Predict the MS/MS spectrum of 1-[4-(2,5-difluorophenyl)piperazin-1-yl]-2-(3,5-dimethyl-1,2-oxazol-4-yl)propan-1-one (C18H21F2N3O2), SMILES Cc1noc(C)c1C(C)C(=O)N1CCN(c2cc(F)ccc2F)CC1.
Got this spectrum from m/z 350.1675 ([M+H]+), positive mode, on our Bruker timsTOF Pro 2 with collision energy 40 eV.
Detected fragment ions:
82.0657 65
110.0604 5
124.0760 100
140.0311 4
156.0622 32
168.0619 3
183.0734 8
197.0889 5
199.1047 35
225.0837 6
CCS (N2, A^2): 188.8
